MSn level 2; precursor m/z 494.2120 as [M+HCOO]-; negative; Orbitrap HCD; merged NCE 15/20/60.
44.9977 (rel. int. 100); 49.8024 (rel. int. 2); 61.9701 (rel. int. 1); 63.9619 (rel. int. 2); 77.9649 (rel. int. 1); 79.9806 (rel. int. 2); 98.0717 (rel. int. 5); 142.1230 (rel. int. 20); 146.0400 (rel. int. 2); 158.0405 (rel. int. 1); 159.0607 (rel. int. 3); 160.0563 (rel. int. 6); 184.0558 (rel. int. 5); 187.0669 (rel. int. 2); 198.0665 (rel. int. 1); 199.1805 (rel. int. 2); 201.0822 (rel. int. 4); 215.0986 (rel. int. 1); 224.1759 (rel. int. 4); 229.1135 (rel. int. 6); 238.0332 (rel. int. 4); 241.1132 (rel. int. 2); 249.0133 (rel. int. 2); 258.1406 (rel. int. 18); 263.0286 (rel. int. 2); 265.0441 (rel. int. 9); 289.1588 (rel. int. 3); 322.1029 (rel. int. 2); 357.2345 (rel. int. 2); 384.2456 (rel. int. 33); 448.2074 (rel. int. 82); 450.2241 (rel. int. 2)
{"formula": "C23H32FN3O3S", "smiles": "CCCC(CCC)C(=O)N1CCCN(C2=NS(=O)(=O)C(c3ccc(F)cc3)=C2C)CC1", "name": "1-{4-[5-(4-FLUOROPHENYL)-4-METHYL-1,1-DIOXIDO-3-ISOTHIAZOLYL]-1,4-DIAZEPAN-1-YL}-2-PROPYL-1-PENTANONE"}
